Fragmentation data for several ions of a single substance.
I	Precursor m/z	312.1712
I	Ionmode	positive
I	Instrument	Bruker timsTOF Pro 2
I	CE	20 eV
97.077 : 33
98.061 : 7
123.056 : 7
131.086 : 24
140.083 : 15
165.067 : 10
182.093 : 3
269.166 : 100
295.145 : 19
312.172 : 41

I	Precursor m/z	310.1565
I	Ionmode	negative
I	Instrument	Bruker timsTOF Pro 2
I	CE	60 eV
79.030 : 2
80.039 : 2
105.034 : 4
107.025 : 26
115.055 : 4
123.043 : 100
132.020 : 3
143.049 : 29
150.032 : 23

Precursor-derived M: 311.1639 from 312.1712 as [M+H]+, 311.1638 from 310.1565 as [M-H]-.
What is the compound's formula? C18H21N3O2. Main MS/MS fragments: from the [M-H]- precursor, 150.032 C6H4N3O2-; 143.049 C10H7O-; 132.020 C6H2N3O-; 115.055 C9H7-; 107.025 C5H3N2O-. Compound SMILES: Cn1cc(NC(=O)CC2CCCc3ccccc32)cc1C(N)=O. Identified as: 1-methyl-4-[2-(1,2,3,4-tetrahydronaphthalen-1-yl)acetamido]-1H-pyrrole-2-carboxamide.
